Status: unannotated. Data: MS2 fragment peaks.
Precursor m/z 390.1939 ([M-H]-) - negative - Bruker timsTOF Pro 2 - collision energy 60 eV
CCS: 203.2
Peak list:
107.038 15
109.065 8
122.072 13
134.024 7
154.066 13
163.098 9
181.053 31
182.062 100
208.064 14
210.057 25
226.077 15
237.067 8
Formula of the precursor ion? C22H24N5O2-. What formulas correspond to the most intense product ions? 237.067 C14H9N2O2-, 210.057 C13H8NO2-, 182.062 C12H8NO-, 163.098 C8H11N4-, 154.066 C11H8N-, 122.072 C6H8N3-, 109.065 C7H9O-. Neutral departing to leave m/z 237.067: C8H15N3. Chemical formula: C22H25N5O2. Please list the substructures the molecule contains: amide, methoxy, aniline nitrogen, benzene ring. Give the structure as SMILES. CCc1nc2n(n1)CC(NC(=O)c1ccccc1Nc1ccc(OC)cc1)CC2. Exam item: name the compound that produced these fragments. N-{2-ethyl-5H,6H,7H,8H-[1,2,4]triazolo[1,5-a]pyridin-6-yl}-2-[(4-methoxyphenyl)amino]benzamide.
